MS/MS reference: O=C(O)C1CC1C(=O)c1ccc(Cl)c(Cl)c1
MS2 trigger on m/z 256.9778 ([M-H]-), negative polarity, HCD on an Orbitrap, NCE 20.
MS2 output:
LARGE, >30%: 197.963 [C9H4Cl2O-] 212.987 [C10H7Cl2O-] 256.977 [C11H7Cl2O3-]
MEDIUM, 5-30%: 177.010 [C10H6ClO-]
SMALL, <5%: 141.034 [C10H5O-] 194.976 [C10H5Cl2-]
